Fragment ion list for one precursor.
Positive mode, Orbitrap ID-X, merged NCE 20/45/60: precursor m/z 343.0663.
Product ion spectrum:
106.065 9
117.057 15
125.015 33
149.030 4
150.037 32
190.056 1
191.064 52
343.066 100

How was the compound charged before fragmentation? [M+H]+. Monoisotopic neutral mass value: 342.0594. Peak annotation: 191.064 C10H11N2S+, 125.015 C7H6Cl+, 117.057 C8H7N+. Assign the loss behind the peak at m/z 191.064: C8H5ClO. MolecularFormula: C18H15ClN2OS. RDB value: 12. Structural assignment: Cc1nc(-c2cccc(NC(=O)Cc3ccc(Cl)cc3)c2)cs1.
